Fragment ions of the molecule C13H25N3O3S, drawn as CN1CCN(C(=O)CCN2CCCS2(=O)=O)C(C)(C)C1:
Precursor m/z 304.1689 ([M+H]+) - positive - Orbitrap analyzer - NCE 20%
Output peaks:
304.169 100 C13H26N3O3S+
219.080 63 C8H15N2O3S+
129.139 10 C7H17N2+
86.096 4 C5H12N+
98.060 3 C5H8NO+
134.027 3 C4H8NO2S+
